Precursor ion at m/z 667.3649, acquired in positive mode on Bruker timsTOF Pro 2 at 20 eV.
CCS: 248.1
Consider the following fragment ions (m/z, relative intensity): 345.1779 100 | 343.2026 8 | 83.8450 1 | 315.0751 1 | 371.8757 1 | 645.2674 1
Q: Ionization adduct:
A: [2M+Na]+
Q: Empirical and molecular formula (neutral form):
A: C15H25F3N2O2
Q: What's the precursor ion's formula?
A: C30H50F6N4NaO4+
